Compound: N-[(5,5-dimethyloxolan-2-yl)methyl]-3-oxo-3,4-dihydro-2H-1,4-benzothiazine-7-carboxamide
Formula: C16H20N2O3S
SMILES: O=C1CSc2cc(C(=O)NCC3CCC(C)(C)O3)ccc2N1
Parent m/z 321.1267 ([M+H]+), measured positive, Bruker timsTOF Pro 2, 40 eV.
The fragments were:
95.087 | 24 (C7H11+)
122.007 | 65 (C6H4NS+)
136.022 | 78 (C7H6NS+)
164.017 | 146 (C8H6NOS+)
192.012 | 999 (C9H6NO2S+)
